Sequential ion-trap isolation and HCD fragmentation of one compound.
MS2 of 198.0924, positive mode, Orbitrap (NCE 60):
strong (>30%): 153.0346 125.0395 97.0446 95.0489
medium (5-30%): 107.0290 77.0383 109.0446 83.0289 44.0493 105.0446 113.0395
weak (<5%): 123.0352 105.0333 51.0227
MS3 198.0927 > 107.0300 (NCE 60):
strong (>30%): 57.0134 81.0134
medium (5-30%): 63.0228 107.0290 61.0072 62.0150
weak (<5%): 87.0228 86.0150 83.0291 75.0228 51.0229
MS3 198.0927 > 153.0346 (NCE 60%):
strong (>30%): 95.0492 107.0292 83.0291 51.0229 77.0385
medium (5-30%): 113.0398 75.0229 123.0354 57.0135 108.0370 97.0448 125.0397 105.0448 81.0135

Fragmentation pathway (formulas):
C10H13FNO2+ -(C3H9NO2)-> C7H4F+
C10H13FNO2+ -(C2H7N)-> C8H6FO2+
The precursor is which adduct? [M+H]+. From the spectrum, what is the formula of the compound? C10H12FNO2. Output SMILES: OC(=O)c1ccc(F)c(CN(C)C)c1.
